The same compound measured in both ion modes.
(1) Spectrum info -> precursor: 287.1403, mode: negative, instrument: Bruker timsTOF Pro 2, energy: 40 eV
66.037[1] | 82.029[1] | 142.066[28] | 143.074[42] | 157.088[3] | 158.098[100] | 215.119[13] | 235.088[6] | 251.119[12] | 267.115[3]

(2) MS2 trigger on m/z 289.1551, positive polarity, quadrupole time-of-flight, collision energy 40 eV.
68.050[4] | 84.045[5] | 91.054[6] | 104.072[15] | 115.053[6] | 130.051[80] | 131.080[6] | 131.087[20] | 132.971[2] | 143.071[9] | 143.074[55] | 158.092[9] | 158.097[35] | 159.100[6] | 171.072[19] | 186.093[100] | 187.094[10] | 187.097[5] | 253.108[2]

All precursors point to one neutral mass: 288.1476 from 287.1403 as [M-H]-, 288.1478 from 289.1551 as [M+H]+.
Formula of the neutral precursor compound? C16H20N2O3. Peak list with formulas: from the [M-H]- precursor, 251.119 C16H15N2O-, 215.119 C13H15N2O-, 158.098 C11H12N-, 143.074 C10H9N-, 142.066 C10H8N-. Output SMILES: CC(C)c1ccc2cc(C(=O)N3CC(O)C(O)C3)[nH]c2c1.
